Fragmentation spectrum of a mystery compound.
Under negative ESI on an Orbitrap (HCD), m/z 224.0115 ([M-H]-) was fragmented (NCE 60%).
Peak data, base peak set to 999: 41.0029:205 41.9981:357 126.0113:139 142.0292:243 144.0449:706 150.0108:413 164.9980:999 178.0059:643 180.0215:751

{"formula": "C10H8ClNO3", "smiles": "O=C(O)CC1C(=O)Nc2ccc(Cl)cc21"}
